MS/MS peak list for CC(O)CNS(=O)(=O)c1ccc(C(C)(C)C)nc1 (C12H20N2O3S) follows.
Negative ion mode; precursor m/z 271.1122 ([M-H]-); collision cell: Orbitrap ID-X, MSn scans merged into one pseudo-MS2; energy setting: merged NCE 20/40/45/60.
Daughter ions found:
strong (>30%): 149.1084 213.0700 [C9H13N2O2S-] 271.1114 [C12H19N2O3S-]
medium (5-30%): 61.9705 [NOS-] 77.9655 [NO2S-] 78.9733 [HNO2S-] 79.9811 [H2NO2S-] 133.0772 150.0924 197.0390 [C8H9N2O2S-] 198.0592 [C9H12NO2S-]
weak (<5%): 63.9622 [O2S-] 64.9698 [HO2S-] 134.0612 134.0976 [C9H12N-] 198.0469 [C8H10N2O2S-]
